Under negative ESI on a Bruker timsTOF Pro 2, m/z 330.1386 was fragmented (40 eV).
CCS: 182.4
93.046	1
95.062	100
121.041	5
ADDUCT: [M-H]-
NEUTRAL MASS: 331.1451
FORMULA: C18H22ClN3O
SMILES: Cc1cc(CC(=O)NC2(c3ccc(Cl)cc3)CCCCC2)n[nH]1
